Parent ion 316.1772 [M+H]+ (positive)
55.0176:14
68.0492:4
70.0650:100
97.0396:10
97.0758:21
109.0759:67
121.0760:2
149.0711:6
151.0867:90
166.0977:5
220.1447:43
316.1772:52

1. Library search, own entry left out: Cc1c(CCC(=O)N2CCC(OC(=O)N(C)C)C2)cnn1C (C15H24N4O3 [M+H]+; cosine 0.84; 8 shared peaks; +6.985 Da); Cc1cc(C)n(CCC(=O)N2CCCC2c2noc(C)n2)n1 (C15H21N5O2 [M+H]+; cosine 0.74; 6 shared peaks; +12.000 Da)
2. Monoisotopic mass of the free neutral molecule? 315.1695
3. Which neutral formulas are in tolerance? C8H23ClFN9O (+0.4 ppm), C16H21N5O2 (+1.3 ppm), C15H26ClN3O2 (-4.5 ppm); 11 CHNOPSFCl formulas within 5 ppm
4. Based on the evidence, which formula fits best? C16H21N5O2
5. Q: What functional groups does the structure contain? amide; pyrrolidine; pyrazole
6. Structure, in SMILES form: Cc1n[nH]c(C)c1CCC(=O)N1CCC(Oc2cccnn2)C1
7. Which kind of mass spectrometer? Orbitrap ID-X
8. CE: stepped or merged NCE 20/30/60
